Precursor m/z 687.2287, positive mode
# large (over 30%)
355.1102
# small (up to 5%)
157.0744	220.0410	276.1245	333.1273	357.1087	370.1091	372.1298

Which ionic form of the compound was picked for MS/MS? [2M+Na]+. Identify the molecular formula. C17H20N2O3S. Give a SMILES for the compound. C(C)(NC(=O)c1cccc(C)c1)c1ccccc1NS(C)(=O)=O. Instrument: Bruker timsTOF Pro 2. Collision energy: 20/40/60 eV combined. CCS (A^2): 253.2.
